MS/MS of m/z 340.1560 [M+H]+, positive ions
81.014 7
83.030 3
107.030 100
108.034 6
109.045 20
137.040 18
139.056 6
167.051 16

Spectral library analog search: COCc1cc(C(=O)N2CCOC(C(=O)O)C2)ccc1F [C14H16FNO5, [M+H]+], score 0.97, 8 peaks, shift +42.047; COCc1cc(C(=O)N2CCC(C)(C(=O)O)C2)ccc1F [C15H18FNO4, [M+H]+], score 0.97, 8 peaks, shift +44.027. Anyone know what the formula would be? C17H22FNO5. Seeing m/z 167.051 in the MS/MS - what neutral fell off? C8H15NO3. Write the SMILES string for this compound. COCc1cc(C(=O)N(CCC(=O)O)CC2CCCO2)ccc1F. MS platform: Bruker timsTOF Pro 2. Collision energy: 60 eV. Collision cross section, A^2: 176.3.
